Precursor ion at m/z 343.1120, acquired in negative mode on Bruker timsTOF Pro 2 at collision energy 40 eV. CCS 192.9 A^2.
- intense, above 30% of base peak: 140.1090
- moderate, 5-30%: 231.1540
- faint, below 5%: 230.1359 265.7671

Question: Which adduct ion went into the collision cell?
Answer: [M-H]-
Question: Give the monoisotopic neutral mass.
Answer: 344.1195
Question: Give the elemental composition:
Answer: C18H20N2O3S
Question: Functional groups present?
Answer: amide, sulfonamide, benzene ring
Question: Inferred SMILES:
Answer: NS(=O)(=O)c1cccc(C(=O)NCC2CCCc3ccccc32)c1
